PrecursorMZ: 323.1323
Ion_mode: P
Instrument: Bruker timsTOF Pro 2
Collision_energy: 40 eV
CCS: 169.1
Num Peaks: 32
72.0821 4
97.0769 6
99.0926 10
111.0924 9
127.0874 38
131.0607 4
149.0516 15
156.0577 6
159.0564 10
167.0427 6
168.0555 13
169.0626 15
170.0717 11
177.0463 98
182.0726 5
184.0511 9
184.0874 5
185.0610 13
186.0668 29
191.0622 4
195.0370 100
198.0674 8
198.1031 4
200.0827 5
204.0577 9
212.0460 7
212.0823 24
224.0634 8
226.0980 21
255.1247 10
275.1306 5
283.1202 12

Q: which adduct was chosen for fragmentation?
[M+H]+
What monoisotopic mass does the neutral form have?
322.1241
Elemental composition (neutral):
C15H16F2N4O2
Deduced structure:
CC1CN(C)C(=O)CN1C(=O)c1c(C(F)F)nc2ccccn12
